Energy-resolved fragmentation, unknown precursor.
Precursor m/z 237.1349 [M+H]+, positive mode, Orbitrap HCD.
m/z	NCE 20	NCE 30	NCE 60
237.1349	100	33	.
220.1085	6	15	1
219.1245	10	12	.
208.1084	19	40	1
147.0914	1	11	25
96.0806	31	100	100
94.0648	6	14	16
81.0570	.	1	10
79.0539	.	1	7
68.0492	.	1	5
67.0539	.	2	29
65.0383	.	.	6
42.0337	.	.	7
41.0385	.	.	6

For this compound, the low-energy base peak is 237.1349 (C11H17N4O2+) and the high-energy base peak is 96.0806 (C6H10N+).
Q: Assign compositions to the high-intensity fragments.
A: 220.1085 C11H14N3O2+, 219.1245 C11H15N4O+, 208.1084 C10H14N3O2+, 147.0914 C9H11N2+, 96.0806 C6H10N+, 94.0648 C6H8N+, 81.0570 C5H7N+, 67.0539 C5H7+
Q: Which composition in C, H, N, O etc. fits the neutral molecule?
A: C11H16N4O2
Q: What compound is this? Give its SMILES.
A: NC(=O)c1cc2n(n1)CC1(CCNCC1)OC2
